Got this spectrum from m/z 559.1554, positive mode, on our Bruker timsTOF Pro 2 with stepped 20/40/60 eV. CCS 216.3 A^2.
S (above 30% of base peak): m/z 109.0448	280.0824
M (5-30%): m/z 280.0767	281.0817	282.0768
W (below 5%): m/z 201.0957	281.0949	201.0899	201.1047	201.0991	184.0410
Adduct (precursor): [2M+H]+. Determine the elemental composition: C14H14FNO2S. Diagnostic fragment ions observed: 109.0448 = fluorobenzyl. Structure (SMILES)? c1cc(F)cc(CNc2cccc(S(C)(=O)=O)c2)c1.
